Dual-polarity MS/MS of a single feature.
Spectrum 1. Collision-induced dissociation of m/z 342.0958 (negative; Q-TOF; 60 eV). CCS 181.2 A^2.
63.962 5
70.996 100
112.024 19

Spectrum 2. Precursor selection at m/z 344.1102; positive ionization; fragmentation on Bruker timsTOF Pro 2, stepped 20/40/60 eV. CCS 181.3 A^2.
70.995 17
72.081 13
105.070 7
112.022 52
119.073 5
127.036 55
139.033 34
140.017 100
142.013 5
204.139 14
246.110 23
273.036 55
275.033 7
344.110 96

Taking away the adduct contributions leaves 343.1031 from 342.0958 as [M-H]-; 343.1029 from 344.1102 as [M+H]+.
Formula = C14H21N3O3S2
Fragments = from the [M-H]- precursor, 112.024 C5H6NS-; 70.996 C3H3S-; 63.962 O2S-
Smiles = Cc1nc(C)c(C(=O)NC2CS(=O)(=O)CC2N2CCCC2)s1
